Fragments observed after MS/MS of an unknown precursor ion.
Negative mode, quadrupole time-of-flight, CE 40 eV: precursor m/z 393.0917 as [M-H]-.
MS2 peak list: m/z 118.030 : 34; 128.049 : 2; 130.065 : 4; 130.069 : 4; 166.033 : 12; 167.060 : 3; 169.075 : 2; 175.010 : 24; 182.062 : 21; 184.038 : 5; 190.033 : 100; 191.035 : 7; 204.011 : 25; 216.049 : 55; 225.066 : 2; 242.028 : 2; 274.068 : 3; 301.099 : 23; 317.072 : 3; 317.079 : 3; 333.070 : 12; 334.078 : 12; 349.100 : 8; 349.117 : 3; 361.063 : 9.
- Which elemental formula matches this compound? C21H18N2O4S
- Groups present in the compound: carboxylic acid, amide, methoxy, benzene ring, thiazole
- SMILES: C1(C(=O)O)Cc2ccccc2CN1C(=O)c1csc(-c2ccccc2OC)n1
